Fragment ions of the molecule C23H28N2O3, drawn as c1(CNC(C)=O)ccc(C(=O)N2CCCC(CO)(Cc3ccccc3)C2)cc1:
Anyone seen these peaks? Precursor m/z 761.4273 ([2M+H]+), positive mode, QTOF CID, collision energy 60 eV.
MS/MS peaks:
176.0712[100] "C10H10NO2+", 188.1442[14] "C13H18N+", 261.1587[2] "C15H21N2O2+", 363.2075[6] "C23H27N2O2+", 381.2180[41] "C23H29N2O3+"
CCS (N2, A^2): 277.8
